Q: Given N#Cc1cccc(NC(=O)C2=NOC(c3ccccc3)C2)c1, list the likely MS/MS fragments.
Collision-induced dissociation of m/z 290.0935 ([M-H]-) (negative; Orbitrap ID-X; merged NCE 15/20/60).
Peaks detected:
40.0190:100[C2H2N-] 41.9981:12[CNO-] 65.9983:71[C3NO-] 117.0458:42[C7H5N2-] 143.0250:77[C8H3N2O-] 184.0518:49[C10H6N3O-] 290.0939:37[C17H12N3O2-]
